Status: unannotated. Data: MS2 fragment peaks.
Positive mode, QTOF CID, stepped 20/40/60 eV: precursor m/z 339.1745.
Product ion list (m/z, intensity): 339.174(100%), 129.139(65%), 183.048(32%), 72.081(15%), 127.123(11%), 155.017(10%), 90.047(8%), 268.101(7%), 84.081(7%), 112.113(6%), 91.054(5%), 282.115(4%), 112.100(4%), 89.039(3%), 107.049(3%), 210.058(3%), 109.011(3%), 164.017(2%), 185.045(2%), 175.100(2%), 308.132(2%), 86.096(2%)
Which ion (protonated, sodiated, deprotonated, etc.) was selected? [M+H]+. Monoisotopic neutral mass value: 338.1664. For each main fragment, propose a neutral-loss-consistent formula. 183.048 C9H11O2S+; 155.017 C7H7O2S+; 129.139 C7H17N2+; 127.123 C7H15N2+; 72.081 C4H10N+. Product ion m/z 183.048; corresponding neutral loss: C8H16N2O. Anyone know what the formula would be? C17H26N2O3S. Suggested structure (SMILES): CCS(=O)(=O)c1cccc(CC(=O)N2C(C)CN(C)CC2C)c1.
